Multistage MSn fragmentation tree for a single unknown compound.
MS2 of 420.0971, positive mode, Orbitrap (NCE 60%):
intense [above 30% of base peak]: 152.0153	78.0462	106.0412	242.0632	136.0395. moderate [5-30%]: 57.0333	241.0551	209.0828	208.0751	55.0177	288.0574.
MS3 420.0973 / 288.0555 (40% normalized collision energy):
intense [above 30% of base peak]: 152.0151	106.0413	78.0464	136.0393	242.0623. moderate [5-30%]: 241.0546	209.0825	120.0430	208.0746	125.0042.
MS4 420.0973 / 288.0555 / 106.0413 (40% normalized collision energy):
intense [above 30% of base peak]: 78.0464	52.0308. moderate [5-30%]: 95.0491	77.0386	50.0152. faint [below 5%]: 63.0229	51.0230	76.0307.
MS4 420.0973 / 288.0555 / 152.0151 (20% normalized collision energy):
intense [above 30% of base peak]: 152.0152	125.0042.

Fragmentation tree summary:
C17H18N5O6S+, minus C5H8O4 gives C12H10N5O2S+, minus C5H4N5OS gives C7H6O+
C17H18N5O6S+, minus C5H8O4 gives C12H10N5O2S+, minus C7H6NO2 gives C5H4N4S+
What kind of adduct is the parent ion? [M+H]+
Neutral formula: C17H17N5O6S
Enter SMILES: c1cc(CSc2ncnc3c2ncn3C2OC(CO)C(O)C2O)ccc1[N+](=O)[O-]
